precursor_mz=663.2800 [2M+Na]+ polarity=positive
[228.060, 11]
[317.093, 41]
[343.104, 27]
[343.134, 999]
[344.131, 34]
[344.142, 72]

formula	C16H18F2N4O
smiles	Cc1nc(C2CCCCN2C(=O)Cc2c(F)cccc2F)n[nH]1
name	2-(2,6-difluorophenyl)-1-[2-(5-methyl-1H-1,2,4-triazol-3-yl)piperidin-1-yl]ethan-1-one
instrument	Bruker timsTOF Pro 2
collision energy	40 eV
ccs	239.1
